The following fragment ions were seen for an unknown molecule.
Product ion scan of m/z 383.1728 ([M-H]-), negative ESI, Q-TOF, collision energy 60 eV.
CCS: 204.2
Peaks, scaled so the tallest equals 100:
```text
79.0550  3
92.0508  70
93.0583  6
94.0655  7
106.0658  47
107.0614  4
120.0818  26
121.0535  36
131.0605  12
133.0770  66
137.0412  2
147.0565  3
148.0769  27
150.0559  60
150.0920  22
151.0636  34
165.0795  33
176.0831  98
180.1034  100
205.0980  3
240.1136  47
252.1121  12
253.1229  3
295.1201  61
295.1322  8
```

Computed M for [M-H]-: 383.1728 + 1.0073 = 384.1801
82 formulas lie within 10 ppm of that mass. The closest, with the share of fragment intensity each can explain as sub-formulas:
C20H24N4O4 +0.8 ppm, 100%
C13H24N10O2S -0.9 ppm, 100%
C18H29N2O5P -3.5 ppm, 99%
C14H25N8O3P +3.5 ppm, 100%
C13H21FN10O3 +4.9 ppm, 100%
Coverage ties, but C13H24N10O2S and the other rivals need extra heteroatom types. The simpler C20H24N4O4 is right (+0.8 ppm; RDBE 11).
The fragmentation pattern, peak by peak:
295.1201 C16H15N4O2-, loss of C4H8O2
180.1034 C10H14NO2-, loss of C10H9N3O2
176.0831 C9H10N3O-, loss of C11H13NO3
133.0770 C8H9N2-, loss of C12H14N2O4
92.0508 C6H6N-, loss of C14H17N3O4
Structural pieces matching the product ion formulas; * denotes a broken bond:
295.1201 *Cc1c(C(=O)Nc2cccc(N3CCNC3=O)c2)[nH]c(C)c1*
180.1034 *c1[nH]c(C)c(C(=O)OC)c1CCC
176.0831 *Nc1cccc(N2CCNC2=O)c1
92.0508 *Nc1cccc(*)c1
Confirmed: CCCc1c(C(=O)Nc2cccc(N3CCNC3=O)c2)[nH]c(C)c1C(=O)OC (C20H24N4O4).
